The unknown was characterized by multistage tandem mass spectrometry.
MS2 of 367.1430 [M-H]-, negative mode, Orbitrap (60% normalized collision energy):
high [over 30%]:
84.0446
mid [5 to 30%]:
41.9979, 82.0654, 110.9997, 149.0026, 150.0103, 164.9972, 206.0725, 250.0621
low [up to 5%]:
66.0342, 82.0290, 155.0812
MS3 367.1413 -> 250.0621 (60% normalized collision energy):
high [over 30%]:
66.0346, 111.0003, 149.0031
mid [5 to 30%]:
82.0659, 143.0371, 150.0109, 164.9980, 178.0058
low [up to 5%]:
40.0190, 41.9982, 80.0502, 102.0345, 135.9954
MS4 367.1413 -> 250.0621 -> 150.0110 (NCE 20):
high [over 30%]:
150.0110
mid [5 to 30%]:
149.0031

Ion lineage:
C18H24ClN2O4- -(C5H11NO2)-> C13H13ClNO2- -(C5H8O2)-> C8H5ClN-
FORMULA	C18H25ClN2O4
SMILES	COC(=O)CCCNC(=O)C(CC(C)C)NC(=O)c1ccc(Cl)cc1
